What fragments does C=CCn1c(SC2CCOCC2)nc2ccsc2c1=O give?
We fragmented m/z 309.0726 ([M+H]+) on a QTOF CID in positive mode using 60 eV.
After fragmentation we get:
#m/z (Th)	Relative	assignment
167.958	1.000	C6H2NOS2+
95.990	0.384
150.996	0.125	C6H3N2OS+
135.001	0.103	C6H3N2S+
139.962	0.098
126.001	0.091
67.055	0.067	C5H7+
135.986	0.036	C6H2NOS+
65.039	0.035	C5H5+
136.022	0.029
110.007	0.029
138.036	0.021
